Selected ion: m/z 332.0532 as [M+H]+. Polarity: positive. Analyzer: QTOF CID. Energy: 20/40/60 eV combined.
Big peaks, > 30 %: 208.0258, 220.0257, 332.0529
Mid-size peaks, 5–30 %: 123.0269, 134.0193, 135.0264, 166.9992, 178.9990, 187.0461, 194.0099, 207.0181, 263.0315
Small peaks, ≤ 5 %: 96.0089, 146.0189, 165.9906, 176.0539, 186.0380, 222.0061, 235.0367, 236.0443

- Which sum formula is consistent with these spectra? C15H13N3O2S2
- Top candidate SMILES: C1CN(C(=O)c2ccon2)Cc2cc(-c3csc(C)n3)sc21
